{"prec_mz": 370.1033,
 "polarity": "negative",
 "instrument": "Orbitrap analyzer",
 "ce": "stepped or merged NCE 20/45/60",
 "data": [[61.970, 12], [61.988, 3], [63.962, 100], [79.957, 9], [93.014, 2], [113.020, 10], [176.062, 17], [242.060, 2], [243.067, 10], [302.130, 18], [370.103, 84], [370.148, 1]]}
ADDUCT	[M-H]-
FORMULA	C16H19F2N3O3S
SMILES	O=S(=O)(Cc1cc(F)ccc1F)Nc1cnn(CC2CCCCO2)c1
